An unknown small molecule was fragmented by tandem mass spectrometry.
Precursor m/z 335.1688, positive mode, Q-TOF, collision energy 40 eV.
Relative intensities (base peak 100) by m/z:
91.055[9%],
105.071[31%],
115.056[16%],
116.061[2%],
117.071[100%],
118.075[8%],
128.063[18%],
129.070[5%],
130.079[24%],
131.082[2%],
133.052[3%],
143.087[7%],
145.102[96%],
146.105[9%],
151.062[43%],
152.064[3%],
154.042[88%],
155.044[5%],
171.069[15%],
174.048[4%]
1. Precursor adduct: [M+H]+
2. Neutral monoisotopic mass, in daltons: 334.1605
3. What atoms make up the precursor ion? C17H21F2N4O+
4. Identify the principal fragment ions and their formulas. 174.048 C6H6F2N3O+, 171.069 C6H8FN4O+, 154.042 C6H5FN3O+, 151.062 C6H7N4O+, 130.079 C5H9FN3+
5. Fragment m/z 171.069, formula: C6H8FN4O+
6. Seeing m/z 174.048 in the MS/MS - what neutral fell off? C11H15N
7. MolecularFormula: C17H20F2N4O
8. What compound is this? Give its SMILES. c1(C(F)F)c(NC(=O)NC2(c3cccc(C)c3)CCC2)cnn1C
9. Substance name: 1-[5-(difluoromethyl)-1-methyl-1H-pyrazol-4-yl]-3-[1-(3-methylphenyl)cyclobutyl]urea
